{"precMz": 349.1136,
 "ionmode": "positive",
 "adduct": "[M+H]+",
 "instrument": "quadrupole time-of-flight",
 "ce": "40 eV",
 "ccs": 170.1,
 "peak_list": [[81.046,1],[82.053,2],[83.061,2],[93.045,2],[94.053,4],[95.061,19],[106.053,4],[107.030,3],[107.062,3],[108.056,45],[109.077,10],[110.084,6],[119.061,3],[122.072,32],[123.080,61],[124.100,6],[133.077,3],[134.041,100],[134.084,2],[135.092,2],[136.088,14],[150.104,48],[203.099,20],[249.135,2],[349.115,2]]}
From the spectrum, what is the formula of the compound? C16H17FN4O2S
Can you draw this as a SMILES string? Cn1cc(C2CCCN2S(=O)(=O)Cc2cc(C#N)ccc2F)cn1
